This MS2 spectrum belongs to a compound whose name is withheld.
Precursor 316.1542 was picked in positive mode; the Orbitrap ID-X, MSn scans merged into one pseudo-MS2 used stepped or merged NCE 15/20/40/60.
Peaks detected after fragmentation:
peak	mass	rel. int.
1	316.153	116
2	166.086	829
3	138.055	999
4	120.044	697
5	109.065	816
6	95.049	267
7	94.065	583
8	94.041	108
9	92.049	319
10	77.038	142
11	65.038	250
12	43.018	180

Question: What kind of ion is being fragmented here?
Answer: [M+H]+
Question: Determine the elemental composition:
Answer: C18H21NO4
Question: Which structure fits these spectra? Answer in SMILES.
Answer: CCOC(=O)c1ccc(NC(=O)CCc2ccc(CC)o2)cc1
